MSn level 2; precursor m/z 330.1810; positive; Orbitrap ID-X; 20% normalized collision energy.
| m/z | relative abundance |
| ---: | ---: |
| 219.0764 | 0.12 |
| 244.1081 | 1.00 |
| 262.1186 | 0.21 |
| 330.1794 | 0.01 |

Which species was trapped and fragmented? [M+H]+
Candidate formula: C18H23N3O3
Identify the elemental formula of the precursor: C18H24N3O3+
Candidate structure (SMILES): CCC1(C)COCCN1C(=O)c1cc(=O)n(-c2ccc(C)cc2)[nH]1
Can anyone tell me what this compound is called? 5-(3-ethyl-3-methylmorpholine-4-carbonyl)-2-(4-methylphenyl)-2,3-dihydro-1H-pyrazol-3-one
